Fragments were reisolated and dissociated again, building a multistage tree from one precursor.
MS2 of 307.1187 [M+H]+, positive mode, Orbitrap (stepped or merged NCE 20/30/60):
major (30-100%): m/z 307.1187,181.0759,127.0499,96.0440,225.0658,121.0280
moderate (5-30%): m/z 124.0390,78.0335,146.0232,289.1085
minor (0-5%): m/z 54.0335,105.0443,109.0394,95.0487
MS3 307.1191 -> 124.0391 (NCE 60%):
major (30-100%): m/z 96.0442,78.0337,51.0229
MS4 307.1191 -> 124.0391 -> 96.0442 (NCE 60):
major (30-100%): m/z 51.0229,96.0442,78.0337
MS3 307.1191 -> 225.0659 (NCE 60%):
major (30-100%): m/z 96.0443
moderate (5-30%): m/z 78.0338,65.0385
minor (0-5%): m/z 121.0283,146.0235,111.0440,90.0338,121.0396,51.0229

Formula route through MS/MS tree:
C17H15N4O2+ -(C4H6N2)-> C13H9N2O2+
- What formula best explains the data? C17H14N4O2
- Any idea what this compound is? N-{4-[(1-methyl-1H-imidazol-2-yl)carbonyl]phenyl}pyridine-2-carboxamide
- Output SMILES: Cn1ccnc1C(=O)c1ccc(NC(=O)c2ccccn2)cc1
